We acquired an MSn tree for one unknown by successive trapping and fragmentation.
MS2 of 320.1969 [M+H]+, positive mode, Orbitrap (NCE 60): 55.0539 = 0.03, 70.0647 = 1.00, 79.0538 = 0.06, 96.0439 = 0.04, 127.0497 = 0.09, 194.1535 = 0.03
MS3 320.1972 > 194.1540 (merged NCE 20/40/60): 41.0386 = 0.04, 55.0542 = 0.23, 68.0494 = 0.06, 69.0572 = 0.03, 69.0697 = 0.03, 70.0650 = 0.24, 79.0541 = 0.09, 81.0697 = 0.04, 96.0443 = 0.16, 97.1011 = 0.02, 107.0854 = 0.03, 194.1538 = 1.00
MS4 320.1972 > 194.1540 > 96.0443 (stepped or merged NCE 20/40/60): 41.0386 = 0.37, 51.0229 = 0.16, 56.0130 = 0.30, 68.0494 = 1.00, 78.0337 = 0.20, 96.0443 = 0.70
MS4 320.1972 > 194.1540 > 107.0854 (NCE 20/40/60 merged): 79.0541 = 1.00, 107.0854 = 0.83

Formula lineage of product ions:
C17H26N3O3+ -(C5H6N2O2)-> C12H20NO+ -(C7H14)-> C5H6NO+
C17H26N3O3+ -(C5H6N2O2)-> C12H20NO+ -(C4H9NO)-> C8H11+
formula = C17H25N3O3
smiles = COc1nccnc1OC1CCN(C(=O)CCC2CCCC2)C1
